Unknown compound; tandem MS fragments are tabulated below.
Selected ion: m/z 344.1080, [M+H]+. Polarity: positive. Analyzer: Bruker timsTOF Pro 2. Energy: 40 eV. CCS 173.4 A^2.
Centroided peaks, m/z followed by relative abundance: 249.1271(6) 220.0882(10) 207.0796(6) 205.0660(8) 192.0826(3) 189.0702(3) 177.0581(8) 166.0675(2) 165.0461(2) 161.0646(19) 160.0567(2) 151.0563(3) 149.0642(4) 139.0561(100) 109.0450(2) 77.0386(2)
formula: C14H18FN3O4S
smiles: CCCn1c(CO)nnc1S(=O)(=O)Cc1ccc(OC)c(F)c1
